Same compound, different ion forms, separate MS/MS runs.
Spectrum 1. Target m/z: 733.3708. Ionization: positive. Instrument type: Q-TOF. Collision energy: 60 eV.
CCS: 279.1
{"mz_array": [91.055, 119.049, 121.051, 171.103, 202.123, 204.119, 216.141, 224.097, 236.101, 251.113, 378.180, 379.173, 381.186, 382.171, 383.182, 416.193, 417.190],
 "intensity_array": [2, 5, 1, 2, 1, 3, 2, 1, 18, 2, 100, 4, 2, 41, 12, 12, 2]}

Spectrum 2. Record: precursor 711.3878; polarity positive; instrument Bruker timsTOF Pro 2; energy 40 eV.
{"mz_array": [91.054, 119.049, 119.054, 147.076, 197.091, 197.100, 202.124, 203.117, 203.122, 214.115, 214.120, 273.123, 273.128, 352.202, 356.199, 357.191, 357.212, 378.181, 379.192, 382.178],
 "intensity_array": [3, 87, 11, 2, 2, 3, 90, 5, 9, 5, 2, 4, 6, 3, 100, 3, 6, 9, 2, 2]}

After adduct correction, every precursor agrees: 355.1908 from 733.3708 as [2M+Na]+; 355.1903 from 711.3878 as [2M+H]+.
formula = C20H25N3O3
fragments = from the [2M+H]+ precursor, 356.199 C20H26N3O3+, 203.117 C12H15N2O+, 202.124 C13H16NO+, 119.049 C8H7O+, 91.054 C7H7+
smiles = Cc1cccc(C(=O)N2CCCCC2c2nnc(C3CCOCC3)o2)c1
name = 1-(3-methylbenzoyl)-2-[5-(oxan-4-yl)-1,3,4-oxadiazol-2-yl]piperidine
